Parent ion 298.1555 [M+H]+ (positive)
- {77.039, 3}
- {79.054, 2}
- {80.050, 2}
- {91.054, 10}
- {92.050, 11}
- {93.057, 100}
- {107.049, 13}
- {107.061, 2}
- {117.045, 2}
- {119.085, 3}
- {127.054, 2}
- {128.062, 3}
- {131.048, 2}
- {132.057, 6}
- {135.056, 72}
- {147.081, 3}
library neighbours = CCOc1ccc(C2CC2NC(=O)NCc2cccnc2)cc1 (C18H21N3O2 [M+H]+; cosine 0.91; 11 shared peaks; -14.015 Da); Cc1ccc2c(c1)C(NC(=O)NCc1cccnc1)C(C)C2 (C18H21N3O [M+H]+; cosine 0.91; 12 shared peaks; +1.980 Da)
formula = C17H19N3O2
diagnostic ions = 91.054 = benzyl/tropylium; 77.039 = phenyl
groups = phenol; urea; benzene ring; pyridine; pyrrolidine
name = 2-(4-hydroxyphenyl)-N-[(pyridin-3-yl)methyl]pyrrolidine-1-carboxamide
smiles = O=C(NCc1cccnc1)N1CCCC1c1ccc(O)cc1
instrument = Bruker timsTOF Pro 2
collision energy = 60 eV
ccs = 170.3
